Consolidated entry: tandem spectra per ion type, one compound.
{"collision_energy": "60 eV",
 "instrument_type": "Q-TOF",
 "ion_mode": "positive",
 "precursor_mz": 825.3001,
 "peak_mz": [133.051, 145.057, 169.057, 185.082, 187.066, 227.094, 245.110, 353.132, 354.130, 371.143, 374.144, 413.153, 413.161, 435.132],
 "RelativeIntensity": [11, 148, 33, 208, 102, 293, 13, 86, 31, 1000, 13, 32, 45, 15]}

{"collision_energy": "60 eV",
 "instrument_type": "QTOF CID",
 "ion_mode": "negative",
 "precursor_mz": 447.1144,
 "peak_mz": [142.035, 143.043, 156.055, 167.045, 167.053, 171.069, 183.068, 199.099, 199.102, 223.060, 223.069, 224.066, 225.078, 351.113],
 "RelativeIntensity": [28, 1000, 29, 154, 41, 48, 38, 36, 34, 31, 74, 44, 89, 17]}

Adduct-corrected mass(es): 412.1464 from 825.3001 as [2M+H]+, 412.1450 from 447.1144 as [M+Cl]-.
What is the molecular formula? C20H18F2N6O2. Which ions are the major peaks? from the [2M+H]+ precursor, 371.143 C18H17F2N6O+, 169.057 C8H7F2N2+, 145.057 C6H7F2N2+. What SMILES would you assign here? CC(=O)Nc1cc(F)c(F)cc1NC(=O)CCc1c(C)nc2c(C#N)cnn2c1C.
